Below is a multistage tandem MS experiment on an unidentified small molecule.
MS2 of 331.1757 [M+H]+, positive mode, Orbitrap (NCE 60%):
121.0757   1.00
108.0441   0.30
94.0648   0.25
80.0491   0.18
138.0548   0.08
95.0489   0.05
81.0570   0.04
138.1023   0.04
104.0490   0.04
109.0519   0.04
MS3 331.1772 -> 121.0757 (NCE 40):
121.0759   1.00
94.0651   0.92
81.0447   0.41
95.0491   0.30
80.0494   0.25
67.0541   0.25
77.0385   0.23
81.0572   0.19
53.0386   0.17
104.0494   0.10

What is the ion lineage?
C17H23N4O3+ -(C10H14N2O3)-> C7H9N2+
Which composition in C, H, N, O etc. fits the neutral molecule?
C17H22N4O3
Any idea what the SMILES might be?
CCOc1ccc(NC(=O)NC2CCc3[nH]ncc3C2)cc1OC
